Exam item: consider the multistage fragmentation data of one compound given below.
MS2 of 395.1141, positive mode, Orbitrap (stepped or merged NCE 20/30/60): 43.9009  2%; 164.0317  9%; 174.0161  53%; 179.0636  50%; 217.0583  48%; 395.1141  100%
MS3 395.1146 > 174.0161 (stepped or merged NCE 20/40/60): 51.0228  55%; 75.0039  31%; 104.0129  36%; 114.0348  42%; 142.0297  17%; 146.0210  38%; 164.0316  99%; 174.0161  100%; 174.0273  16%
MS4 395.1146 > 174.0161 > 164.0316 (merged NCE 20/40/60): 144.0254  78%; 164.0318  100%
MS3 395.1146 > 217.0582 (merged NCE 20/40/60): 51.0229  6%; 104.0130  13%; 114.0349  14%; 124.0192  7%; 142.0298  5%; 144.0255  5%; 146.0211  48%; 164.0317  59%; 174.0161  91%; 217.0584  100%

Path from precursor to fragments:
C18H18F3N4OS+ -(C11H15N3S)-> C7H3F3NO+
C18H18F3N4OS+ -(C9H10N2S)-> C9H8F3N2O+
Adduct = [M+H]+
Formula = C18H17F3N4OS
Smiles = c1sccc1-c1c(C)nn(CCNC(=O)c2ccc(C(F)(F)F)nc2)c1C
